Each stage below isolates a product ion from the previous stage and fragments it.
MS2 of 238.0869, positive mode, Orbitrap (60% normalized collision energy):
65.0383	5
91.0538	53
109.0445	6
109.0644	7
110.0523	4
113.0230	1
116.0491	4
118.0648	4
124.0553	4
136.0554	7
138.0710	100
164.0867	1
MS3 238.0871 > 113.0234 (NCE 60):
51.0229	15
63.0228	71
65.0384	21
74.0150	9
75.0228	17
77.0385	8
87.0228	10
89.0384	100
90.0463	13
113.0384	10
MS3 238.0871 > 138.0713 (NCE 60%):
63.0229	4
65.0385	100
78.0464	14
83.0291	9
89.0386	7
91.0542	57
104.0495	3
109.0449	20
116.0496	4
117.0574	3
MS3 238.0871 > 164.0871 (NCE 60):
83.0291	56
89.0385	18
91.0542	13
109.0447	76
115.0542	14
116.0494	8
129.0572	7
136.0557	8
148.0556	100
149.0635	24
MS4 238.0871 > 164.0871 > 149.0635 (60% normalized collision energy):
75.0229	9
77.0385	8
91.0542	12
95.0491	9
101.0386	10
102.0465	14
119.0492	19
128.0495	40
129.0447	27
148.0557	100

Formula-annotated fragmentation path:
C12H13FNO3+ -(C7H8FN)-> C5H5O3+
C12H13FNO3+ -(C4H4O3)-> C8H9FN+
C12H13FNO3+ -(C2H2O3)-> C10H11FN+ -(CH3)-> C9H8FN+
Adduct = [M+H]+
Formula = C12H12FNO3
Smiles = Cc1ccc(N2CC(C(=O)O)CC2=O)c(F)c1
